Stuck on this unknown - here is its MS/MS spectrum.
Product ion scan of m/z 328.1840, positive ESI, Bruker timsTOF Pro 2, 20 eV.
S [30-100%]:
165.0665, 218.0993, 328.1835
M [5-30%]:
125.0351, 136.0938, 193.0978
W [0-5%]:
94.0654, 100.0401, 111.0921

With [M+H]+ as the ion type, we get M = 328.1840 - 1.0073 = 327.1767.
Got 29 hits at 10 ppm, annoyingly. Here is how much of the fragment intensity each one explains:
C11H21N9O3 0.0 ppm, 62%
C16H23F2N3O2 +2.7 ppm, 100%
C15H25N3O5 -8.2 ppm, 62%
Given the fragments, C16H23F2N3O2 is the most plausible formula (+2.7 ppm; RDBE 6).
Fragments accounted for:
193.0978 C10H13N2O2+, loss of C6H11F2N
165.0665 C8H9N2O2+, loss of C8H15F2N
136.0938 C6H12F2N+, loss of C10H12N2O2
125.0351 C5H5N2O2+, loss of C11H19F2N
Annotation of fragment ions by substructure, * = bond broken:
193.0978 *C(=O)CCc1nc(C2CCCC2)no1
136.0938 *N1CCCCC1C(F)F
125.0351 *C(=O)CCc1nc(*)no1
The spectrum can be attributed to 3-(3-cyclopentyl-1,2,4-oxadiazol-5-yl)-1-[2-(difluoromethyl)piperidin-1-yl]propan-1-one, C16H23F2N3O2, O=C(CCc1nc(C2CCCC2)no1)N1CCCCC1C(F)F.
